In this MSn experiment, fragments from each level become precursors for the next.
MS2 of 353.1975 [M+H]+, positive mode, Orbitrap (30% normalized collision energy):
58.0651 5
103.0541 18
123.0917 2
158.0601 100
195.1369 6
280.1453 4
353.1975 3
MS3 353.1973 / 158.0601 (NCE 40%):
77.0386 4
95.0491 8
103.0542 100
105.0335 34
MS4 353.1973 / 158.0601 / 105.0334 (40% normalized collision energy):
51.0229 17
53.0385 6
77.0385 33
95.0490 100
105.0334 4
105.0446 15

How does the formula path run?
C20H25N4O2+, minus C10H17N3O gives C10H8NO+, minus C3H3N gives C7H5O+
1. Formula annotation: C20H24N4O2
2. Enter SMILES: Cc1nn(Cc2ncc(-c3ccccc3)o2)c(C)c1C1COCCN1C
3. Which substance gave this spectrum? 3-{3,5-dimethyl-1-[(5-phenyl-1,3-oxazol-2-yl)methyl]-1H-pyrazol-4-yl}-4-methylmorpholine
